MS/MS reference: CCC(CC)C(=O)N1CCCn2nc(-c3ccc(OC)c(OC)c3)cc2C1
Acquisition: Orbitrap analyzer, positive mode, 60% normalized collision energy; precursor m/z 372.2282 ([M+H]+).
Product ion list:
s, >30%: 71.0851; 217.0971
m, 5-30%: 41.0384; 43.0540; 70.0647; 202.0736; 229.0968; 231.1130; 243.1131; 245.1283
w, <5%: 174.0665; 189.0907; 201.0658; 230.1048; 356.1982
